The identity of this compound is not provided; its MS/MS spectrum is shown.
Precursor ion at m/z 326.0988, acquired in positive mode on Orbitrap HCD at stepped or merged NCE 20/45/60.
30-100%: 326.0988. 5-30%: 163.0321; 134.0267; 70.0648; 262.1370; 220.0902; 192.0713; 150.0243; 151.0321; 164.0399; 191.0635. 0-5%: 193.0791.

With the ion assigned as [M+H]+, the free molecule has mass 326.0988 - 1.0073 = 325.0915.
Accurate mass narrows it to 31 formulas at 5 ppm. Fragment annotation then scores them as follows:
C13H21ClFNO3S +0.2 ppm, 100%
C14H19N3O2S2 -1.1 ppm, 100%
C12H13F2N7S -1.8 ppm, 90%
Rather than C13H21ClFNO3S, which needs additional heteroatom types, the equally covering C14H19N3O2S2 is selected (-1.1 ppm, RDBE 7).
Product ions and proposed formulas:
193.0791 C10H13N2S+, loss of C4H7NO2S
192.0713 C10H12N2S+, loss of C4H8NO2S
191.0635 C10H11N2S+, loss of C4H9NO2S
164.0399 C8H8N2S+, loss of C6H12NO2S
163.0321 C8H7N2S+, loss of C6H13NO2S
151.0321 C7H7N2S+, loss of C7H13NO2S
150.0243 C7H6N2S+, loss of C7H14NO2S
134.0267 C4H8NO2S+, loss of C10H12N2S
70.0648 C4H8N+, loss of C10H12N2O2S2; pyrrolinium (proline/pyrrolidine immonium)
Explained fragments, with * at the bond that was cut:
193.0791 *c1cc(-c2ccnn2CCC)cs1
192.0713 *c1cc(-c2ccnn2CCC)cs1
191.0635 *c1cc(-c2ccnn2CCC)cs1
164.0399 *Cn1nccc1-c1csc(*)c1
Identification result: 1-PROPYL-5-[5-(PYRROLIDINE-1-SULFONYL)THIOPHEN-3-YL]-1H-PYRAZOLE (C14H19N3O2S2) with SMILES CCCn1nccc1-c1csc(S(=O)(=O)N2CCCC2)c1.
